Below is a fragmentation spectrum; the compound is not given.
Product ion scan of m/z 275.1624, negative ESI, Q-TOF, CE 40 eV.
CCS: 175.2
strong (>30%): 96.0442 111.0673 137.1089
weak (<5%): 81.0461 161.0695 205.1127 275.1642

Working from [M-H]-: M = 275.1624 + 1.0073 = 276.1697 Da.
Of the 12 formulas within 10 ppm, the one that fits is C13H20N6O (-0.7 ppm, RDBE 7).
Major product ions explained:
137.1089 C8H13N2-, loss of C5H6N4O
111.0673 C4H7N4-, loss of C9H12N2O
81.0461 C4H5N2-, loss of C9H14N4O
Which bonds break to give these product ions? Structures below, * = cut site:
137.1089 *c1cnn(CC(C)C)c1C
111.0673 *Nc1nc(C)nn1C
81.0461 *c1cnn(*)c1C
Annotated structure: N-(1,3-dimethyl-1H-1,2,4-triazol-5-yl)-5-methyl-1-(2-methylpropyl)-1H-pyrazole-4-carboxamide (C13H20N6O), n1(CC(C)C)ncc(C(=O)Nc2nc(C)nn2C)c1C
Closely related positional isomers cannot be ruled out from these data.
